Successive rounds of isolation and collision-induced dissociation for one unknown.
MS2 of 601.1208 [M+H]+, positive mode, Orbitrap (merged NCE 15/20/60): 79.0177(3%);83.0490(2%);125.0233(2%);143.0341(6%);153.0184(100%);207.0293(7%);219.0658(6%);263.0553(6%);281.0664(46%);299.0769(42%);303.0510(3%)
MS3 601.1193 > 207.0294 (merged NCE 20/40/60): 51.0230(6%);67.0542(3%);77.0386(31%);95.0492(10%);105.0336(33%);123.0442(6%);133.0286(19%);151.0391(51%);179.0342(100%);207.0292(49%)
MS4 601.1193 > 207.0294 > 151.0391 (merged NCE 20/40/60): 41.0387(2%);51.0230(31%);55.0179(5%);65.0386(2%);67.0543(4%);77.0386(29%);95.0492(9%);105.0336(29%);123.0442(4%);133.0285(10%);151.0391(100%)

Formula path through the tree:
C28H25O15+ -(C18H18O10)-> C10H7O5+ -(C2O2)-> C8H7O3+
Which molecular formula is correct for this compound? C28H24O15
Assign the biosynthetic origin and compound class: Shikimates and Phenylpropanoids > Flavonoids > Flavonols
Can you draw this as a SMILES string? CC1OC(Oc2c(-c3ccc(O)c(O)c3)oc3cc(O)cc(O)c3c2=O)C(OC(=O)c2cc(O)c(O)c(O)c2)C(O)C1O
Compound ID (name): 2''-O-Galloylquercitrin
